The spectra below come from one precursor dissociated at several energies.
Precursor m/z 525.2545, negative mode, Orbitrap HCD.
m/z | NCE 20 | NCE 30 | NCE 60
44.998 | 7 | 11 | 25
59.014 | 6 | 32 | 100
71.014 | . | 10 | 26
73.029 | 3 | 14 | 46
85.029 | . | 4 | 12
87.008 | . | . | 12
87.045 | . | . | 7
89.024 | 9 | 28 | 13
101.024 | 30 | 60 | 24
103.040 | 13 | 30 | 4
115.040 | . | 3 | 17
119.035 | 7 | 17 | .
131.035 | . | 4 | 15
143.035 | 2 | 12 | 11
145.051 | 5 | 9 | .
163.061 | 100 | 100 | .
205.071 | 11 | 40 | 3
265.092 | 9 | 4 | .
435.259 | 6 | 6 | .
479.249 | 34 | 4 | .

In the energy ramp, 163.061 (C6H11O5-) starts as the base peak and 59.014 (C2H3O2-) ends as it.
Question: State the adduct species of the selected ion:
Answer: [M+HCOO]-
Question: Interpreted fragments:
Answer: 479.249 C22H39O11-; 205.071 C8H13O6-; 163.061 C6H11O5-; 143.035 C6H7O4-; 131.035 C5H7O4-; 119.035 C4H7O4-; 115.040 C5H7O3-; 103.040 C4H7O3-
Question: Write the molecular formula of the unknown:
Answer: C22H40O11
Question: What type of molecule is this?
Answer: Lipids and lipid-like molecules > Fatty Acyls > Fatty acyl glycosides
Question: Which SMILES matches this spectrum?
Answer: CC(=CCCC(C)(C)O)CCOC1OC(COC2OC(C)C(O)C(O)C2O)C(O)C(O)C1O
